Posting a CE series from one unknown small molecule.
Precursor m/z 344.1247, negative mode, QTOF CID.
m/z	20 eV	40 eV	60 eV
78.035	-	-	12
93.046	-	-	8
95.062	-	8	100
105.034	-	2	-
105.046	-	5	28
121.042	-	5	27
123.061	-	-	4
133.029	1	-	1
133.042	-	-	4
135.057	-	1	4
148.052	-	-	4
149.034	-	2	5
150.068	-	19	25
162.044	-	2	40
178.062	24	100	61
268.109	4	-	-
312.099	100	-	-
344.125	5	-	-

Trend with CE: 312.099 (C16H14N3O4-) dominant early, 95.062 (C5H7N2-) dominant late.
Which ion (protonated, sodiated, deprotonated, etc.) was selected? [M-H]-
Assigned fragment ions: 312.099 C16H14N3O4-, 178.062 C8H8N3O2-, 162.044 C8H6N2O2-, 150.068 C7H8N3O-, 121.042 C6H5N2O-, 105.046 C6H5N2-, 95.062 C5H7N2-, 78.035 C5H4N-
What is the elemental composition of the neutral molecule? C17H19N3O5
Molecular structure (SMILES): Oc1ccc(CC(=O)NCC(=O)Nc2cc(C)[nH]c2C(=O)OC)cc1
Name: methyl 3-{2-[2-(4-hydroxyphenyl)acetamido]acetamido}-5-methyl-1H-pyrrole-2-carboxylate
